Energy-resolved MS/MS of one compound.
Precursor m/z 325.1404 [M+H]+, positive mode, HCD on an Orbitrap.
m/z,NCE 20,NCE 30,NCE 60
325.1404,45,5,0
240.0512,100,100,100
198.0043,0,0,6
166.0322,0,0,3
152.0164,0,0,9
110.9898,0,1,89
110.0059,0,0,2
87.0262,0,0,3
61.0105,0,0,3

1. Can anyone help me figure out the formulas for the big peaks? 240.0512 C11H14NOS2+; 110.9898 C5H3OS+
2. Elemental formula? C16H24N2OS2
3. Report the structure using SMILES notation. O=C(c1cccs1)N1CCCSCC1CN1CCCCC1
